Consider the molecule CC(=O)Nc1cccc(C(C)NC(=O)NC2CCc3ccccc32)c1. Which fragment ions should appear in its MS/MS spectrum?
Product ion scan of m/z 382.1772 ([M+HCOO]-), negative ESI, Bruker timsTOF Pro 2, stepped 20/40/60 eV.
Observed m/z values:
strong (>30%): 336.172 [C20H22N3O2-]
medium (5-30%): 177.104 [C10H13N2O-] 160.077 [C10H10NO-] 135.093 [C8H11N2-] 203.083 [C11H11N2O2-] 294.162 [C18H20N3O-]
weak (<5%): 161.072 [C9H9N2O-] 118.067 [C8H8N-] 134.061 [C8H8NO-] 130.066 [C9H8N-]
